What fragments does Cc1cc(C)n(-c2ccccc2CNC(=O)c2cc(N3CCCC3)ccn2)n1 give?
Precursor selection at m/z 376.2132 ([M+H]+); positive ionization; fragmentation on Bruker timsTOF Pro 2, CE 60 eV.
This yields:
**Dominant [>30%]** 143.074; 144.081; 167.074; 169.078; 170.085; 185.108
**Intermediate [5-30%]** 115.055; 168.081
Collision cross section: 193.7
